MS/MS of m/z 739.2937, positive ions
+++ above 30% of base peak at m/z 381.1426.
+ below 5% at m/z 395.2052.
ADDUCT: [2M+Na]+
FORMULA: C19H22N2O5
PRECURSOR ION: C38H44N4NaO10+
FRAGMENTS: 381.1426 C19H22N2NaO5+
INSTRUMENT: Bruker timsTOF Pro 2
COLLISION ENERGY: stepped 20/40/60 eV
CCS: 263.9
